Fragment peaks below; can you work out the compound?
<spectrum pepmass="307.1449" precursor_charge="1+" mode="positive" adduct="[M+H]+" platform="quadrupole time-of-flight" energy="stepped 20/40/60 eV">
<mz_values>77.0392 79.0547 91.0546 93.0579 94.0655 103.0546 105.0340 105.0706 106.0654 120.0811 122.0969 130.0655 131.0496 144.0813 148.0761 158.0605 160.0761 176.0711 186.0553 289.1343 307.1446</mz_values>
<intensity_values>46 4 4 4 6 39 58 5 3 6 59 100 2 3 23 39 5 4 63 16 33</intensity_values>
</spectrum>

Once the [M+H]+ adduct is accounted for, M = 307.1449 - 1.0073 = 306.1376 Da.
Within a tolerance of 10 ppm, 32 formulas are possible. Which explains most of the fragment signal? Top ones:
C16H19FN2O3 -1.1 ppm, 86%
C19H18N2O2 +2.6 ppm, 90%
C12H15FN8O +7.6 ppm, 73%
C16H22N2O2S -8.4 ppm, 86%
The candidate C19H18N2O2 wins on explained fragment intensity; error +2.6 ppm, RDBE 12.
What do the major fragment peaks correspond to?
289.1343 C19H17N2O+, loss of water (H2O)
186.0553 C11H8NO2+, loss of C8H11N
158.0605 C10H8NO+, loss of C9H11NO
148.0761 C9H10NO+, loss of C10H9NO
130.0655 C9H8N+, loss of C10H11NO2
122.0969 C8H12N+, loss of C11H7NO2
105.0340 C7H5O+, loss of C12H14N2O
103.0546 C8H7+, loss of C11H12N2O2
77.0392 C6H5+, loss of C13H14N2O2; phenyl
What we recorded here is N-(2-ethylphenyl)-2-(5-phenyl-1,2-oxazol-3-yl)acetamide, with formula C19H18N2O2 and SMILES CCc1ccccc1NC(=O)Cc1cc(-c2ccccc2)on1.
